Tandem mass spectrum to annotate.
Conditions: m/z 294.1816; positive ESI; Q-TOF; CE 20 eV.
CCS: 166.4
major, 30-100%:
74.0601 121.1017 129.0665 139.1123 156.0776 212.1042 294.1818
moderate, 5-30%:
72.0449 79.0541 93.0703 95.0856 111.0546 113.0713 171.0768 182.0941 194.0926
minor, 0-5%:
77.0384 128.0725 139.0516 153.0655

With [M+H]+ as the ion type, we get M = 294.1816 - 1.0073 = 293.1743.
Of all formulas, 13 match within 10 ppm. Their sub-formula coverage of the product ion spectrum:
C15H23N3O3 +1.3 ppm, 98%
C10H24ClN7O +4.2 ppm, 71%
C9H24N7O2P +4.8 ppm, 96%
Final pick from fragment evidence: C15H23N3O3, at +1.3 ppm, RDBE 6.
Proposed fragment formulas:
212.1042 C9H14N3O3+, loss of C6H10
156.0776 C6H10N3O2+, loss of C9H14O
139.1123 C9H15O+, loss of C6H9N3O2
129.0665 C5H9N2O2+, loss of C10H15NO
121.1017 C9H13+, loss of C6H11N3O3
113.0713 C5H9N2O+, loss of C10H15NO2
95.0856 C7H11+, loss of C8H13N3O3
93.0703 C7H9+, loss of C8H15N3O3
74.0601 C3H8NO+, loss of C12H16N2O2
Substructures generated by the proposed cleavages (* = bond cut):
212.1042 *OCCC(*)NC(=O)Nc1c(C)noc1C
156.0776 *NC(=O)Nc1c(C)noc1C
139.1123 *C1CCOC2(CCCC2)C1
113.0713 *Nc1c(C)noc1C
Top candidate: 3-(3,5-dimethyl-1,2-oxazol-4-yl)-1-{6-oxaspiro[4.5]decan-9-yl}urea, C15H23N3O3, SMILES Cc1noc(C)c1NC(=O)NC1CCOC2(CCCC2)C1
